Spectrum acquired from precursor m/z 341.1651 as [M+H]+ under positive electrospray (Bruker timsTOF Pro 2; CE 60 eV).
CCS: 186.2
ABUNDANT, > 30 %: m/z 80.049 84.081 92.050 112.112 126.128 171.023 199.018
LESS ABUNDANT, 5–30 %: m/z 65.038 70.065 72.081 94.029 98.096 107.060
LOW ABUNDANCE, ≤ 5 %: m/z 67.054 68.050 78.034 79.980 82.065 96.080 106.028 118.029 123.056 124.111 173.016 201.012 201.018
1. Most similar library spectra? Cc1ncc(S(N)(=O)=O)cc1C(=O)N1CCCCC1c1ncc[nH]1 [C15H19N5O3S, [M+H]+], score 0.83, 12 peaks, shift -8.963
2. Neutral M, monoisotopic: 340.1569
3. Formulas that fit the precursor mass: C15H21F5N2O (+1.2 ppm), C15H24N4O3S (+2.7 ppm), C14H26ClFN2O4 (+3.9 ppm); 46 CHNOPSFCl formulas within 10 ppm
4. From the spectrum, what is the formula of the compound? C15H24N4O3S
5. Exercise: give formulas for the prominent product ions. 126.128 C8H16N+; 112.112 C7H14N+; 107.060 C6H7N2+; 92.050 C6H6N+; 84.081 C5H10N+; 80.049 C5H6N+; 72.081 C4H10N+; 70.065 C4H8N+
6. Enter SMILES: n1cc(S(N)(=O)=O)cc(C(=O)NCC2CCCN2CCC)c1C
7. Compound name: 2-methyl-N-{[(2S)-1-propylpyrrolidin-2-yl]methyl}-5-sulfamoylpyridine-3-carboxamide
